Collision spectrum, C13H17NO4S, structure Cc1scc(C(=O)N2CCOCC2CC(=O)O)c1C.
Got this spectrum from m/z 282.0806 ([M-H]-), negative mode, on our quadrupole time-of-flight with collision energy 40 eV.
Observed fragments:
[70.997,9]
[96.004,8] [C5H4S-]
[111.028,100] [C6H7S-]
[136.022,2] [C7H6NS-]
[180.048,5] [C9H10NOS-]
